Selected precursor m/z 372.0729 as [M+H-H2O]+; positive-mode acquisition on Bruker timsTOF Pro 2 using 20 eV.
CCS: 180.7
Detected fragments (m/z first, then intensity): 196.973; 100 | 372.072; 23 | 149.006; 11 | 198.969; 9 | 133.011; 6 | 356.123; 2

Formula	C19H19NO4S2
Name	4-(1-benzothiophene-3-sulfonamido)-5-phenylpentanoic acid
Smiles	O=C(O)CCC(Cc1ccccc1)NS(=O)(=O)c1csc2ccccc12
